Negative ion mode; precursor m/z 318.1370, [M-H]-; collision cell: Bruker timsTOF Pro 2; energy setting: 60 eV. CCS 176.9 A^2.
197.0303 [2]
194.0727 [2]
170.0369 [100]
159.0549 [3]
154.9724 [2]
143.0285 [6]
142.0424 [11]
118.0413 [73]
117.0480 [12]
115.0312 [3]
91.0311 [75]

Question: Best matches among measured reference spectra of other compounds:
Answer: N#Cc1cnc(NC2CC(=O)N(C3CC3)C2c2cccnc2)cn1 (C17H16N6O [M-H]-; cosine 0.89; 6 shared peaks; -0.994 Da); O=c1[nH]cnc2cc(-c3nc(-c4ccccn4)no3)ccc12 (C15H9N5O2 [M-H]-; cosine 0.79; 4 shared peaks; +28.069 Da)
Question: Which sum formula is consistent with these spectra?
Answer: C18H17N5O
Question: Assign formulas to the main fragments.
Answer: 170.0369 C9H4N3O-; 142.0424 C8H4N3-; 118.0413 C6H4N3-; 117.0480 C7H5N2-; 91.0311 C5H3N2-
Question: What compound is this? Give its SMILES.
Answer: N#Cc1ccc(NC2CC(=O)N(C3CC3)C2c2cccnc2)nc1
